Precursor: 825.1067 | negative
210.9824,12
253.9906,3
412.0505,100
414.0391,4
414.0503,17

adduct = [2M-H]-
formula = C18H13Cl2N7O
fragments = 210.9824 C9H5Cl2N2-
smiles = O=C(NC(c1ccccc1)c1nn[nH]n1)c1ccn(-c2ccc(Cl)cc2Cl)n1
name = rel-1-(2,4-dichlorophenyl)-N-[(R)-phenyl(1H-1,2,3,4-tetrazol-5-yl)methyl]-1H-pyrazole-3-carboxamide
instrument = Bruker timsTOF Pro 2
collision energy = 20/40/60 eV combined
ccs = 266.7
